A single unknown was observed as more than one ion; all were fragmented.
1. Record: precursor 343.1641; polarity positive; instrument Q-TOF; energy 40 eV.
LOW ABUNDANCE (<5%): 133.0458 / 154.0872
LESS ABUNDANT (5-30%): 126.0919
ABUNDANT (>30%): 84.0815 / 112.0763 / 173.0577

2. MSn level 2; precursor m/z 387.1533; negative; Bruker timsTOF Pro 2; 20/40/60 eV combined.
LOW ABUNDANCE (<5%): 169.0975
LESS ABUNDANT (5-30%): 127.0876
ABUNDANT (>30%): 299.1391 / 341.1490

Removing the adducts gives 342.1568 from 343.1641 as [M+H]+, 342.1551 from 387.1533 as [M+HCOO]-.
formula: C17H21F3N2O2
fragments: from the [M+HCOO]- precursor, 341.1490 C17H20F3N2O2-, 127.0876 C6H11N2O-
smiles: CC(=O)N1CCCC(C(=O)NCc2ccc(C(F)(F)F)cc2C)C1
